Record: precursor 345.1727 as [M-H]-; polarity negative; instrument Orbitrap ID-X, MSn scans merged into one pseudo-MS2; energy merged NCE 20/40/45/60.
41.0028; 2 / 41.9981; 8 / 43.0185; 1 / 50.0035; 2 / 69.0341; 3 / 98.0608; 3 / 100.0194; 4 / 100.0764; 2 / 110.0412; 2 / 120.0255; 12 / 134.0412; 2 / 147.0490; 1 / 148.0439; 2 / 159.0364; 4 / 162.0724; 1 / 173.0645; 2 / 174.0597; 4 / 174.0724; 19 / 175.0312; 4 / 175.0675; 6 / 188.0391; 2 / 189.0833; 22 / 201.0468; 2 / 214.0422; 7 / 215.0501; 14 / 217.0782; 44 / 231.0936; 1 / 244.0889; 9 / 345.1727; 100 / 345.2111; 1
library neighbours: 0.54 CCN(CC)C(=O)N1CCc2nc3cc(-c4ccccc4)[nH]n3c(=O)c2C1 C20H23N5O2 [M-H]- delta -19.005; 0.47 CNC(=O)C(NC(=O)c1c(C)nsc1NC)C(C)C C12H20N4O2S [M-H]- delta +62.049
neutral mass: 346.1805
formula: C18H23FN4O2
diagnostic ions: 41.9981 = cyanate
rdbe: 9
groups: alcohol, urea, benzene ring, piperidine, pyrazole, aryl fluoride
smiles: C1CN(C(=O)Nc2cnn(-c3cccc(F)c3)c2CCC)CCC1O
